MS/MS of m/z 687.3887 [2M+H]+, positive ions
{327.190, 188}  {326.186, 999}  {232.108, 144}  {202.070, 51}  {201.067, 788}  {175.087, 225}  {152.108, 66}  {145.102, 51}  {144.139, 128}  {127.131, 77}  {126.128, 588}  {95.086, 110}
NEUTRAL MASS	343.1896
FORMULA	C19H25N3O3
FRAGMENTS	326.186 C19H24N3O2+; 232.108 C12H14N3O2+; 201.067 C11H9N2O2+; 175.087 C10H11N2O+; 152.108 C9H14NO+; 144.139 C8H18NO+; 126.128 C8H16N+; 95.086 C7H11+
SMILES	N(Cc1cc(=O)[nH]c2ccccc12)C(=O)N(C)CC1CCCCC1O
INSTRUMENT	Bruker timsTOF Pro 2
COLLISION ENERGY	60 eV
CCS	265.6
